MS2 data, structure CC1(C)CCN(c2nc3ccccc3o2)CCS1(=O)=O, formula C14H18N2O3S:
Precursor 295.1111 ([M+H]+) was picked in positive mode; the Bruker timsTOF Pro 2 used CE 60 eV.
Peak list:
77.0396 14
79.0425 3
90.0344 3
91.0424 6
92.0262 8
92.0500 3
93.0338 9
104.0502 2
119.0373 14
119.0611 3
120.0447 8
133.0528 3
134.0482 24
145.0407 3
146.0478 8
146.0607 3
147.0560 100
161.0714 2
173.0719 3
